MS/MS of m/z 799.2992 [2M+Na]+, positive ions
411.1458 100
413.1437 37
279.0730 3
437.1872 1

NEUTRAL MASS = 388.1554
FORMULA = C21H25ClN2O3
INSTRUMENT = Bruker timsTOF Pro 2
COLLISION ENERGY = 60 eV
CCS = 264.5
